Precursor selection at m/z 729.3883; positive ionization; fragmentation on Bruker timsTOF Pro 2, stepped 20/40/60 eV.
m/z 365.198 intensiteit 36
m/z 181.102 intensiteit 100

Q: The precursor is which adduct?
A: [2M+H]+
Q: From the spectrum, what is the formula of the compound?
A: C21H24N4O2
Q: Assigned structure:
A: Cc1cccc(-c2ccc(CNC(=O)N3CCN4C(=O)NCC4C3)cc2)c1
